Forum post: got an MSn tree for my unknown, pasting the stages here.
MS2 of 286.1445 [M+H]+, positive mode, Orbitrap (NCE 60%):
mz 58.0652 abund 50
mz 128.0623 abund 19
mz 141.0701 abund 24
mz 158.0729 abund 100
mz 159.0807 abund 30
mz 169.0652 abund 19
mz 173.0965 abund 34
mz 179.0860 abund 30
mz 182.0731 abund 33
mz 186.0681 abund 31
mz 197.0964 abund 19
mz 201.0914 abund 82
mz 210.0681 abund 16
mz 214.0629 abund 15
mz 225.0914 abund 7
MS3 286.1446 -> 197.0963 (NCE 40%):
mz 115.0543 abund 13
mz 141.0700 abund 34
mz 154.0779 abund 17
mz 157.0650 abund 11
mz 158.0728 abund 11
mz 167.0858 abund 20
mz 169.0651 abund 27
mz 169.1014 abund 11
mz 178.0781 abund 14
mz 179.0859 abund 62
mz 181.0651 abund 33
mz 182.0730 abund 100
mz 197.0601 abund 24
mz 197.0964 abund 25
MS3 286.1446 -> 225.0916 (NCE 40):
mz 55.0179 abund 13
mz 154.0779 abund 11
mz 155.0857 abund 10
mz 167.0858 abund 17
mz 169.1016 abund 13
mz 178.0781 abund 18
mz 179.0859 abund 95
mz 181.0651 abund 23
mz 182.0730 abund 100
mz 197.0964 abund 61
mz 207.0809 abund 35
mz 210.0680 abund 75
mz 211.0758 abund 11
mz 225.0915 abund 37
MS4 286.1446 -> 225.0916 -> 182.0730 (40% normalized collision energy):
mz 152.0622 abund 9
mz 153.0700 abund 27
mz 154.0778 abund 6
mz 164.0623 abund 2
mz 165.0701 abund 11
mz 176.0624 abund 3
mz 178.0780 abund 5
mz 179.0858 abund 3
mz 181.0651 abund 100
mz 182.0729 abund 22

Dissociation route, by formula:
C17H20NO3+ -(C3H7NO2)-> C14H13O+
C17H20NO3+ -(C2H7NO)-> C15H13O2+ -(C2H3O)-> C13H10O+
1. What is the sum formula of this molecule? C17H19NO3
2. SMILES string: COc1ccc2c3c1OC1CC(=O)C=CC31CCN(C)C2
3. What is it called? Galanthaminone
4. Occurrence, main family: Amaryllidaceae
